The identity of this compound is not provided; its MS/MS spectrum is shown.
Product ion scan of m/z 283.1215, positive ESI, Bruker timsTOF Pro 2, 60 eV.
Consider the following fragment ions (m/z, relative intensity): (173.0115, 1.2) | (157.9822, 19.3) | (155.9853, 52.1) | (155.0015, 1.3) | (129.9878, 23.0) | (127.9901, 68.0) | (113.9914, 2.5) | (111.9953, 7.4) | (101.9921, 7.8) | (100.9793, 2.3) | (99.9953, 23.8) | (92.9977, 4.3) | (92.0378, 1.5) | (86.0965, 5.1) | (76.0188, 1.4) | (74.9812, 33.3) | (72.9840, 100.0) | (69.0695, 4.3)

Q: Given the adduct [M+H]+, what is the neutral mass? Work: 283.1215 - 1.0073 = 282.1142 Da.
28 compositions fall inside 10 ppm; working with C14H19ClN2O2 (+2.5 ppm; RDBE 6).
Major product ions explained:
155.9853 C6H3ClNO2+, loss of C8H17N
127.9901 C5H3ClNO+, loss of C9H17NO
111.9953 C5H3ClN+, loss of C9H17NO2
99.9953 C4H3ClN+, loss of C10H17NO2
86.0965 C5H12N+, loss of C9H8ClNO2
69.0695 C5H9+, loss of C9H11ClN2O2
Annotated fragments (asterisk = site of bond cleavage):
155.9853 *Oc1ncc(C(*)=O)cc1Cl
127.9901 *Oc1ncc(*)cc1Cl
111.9953 *c1cnc(*)c(Cl)c1
86.0965 *NC(C)C1CC1
We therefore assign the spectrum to CC(C)Oc1ncc(C(=O)NC(C)C2CC2)cc1Cl, a compound of formula C14H19ClN2O2.
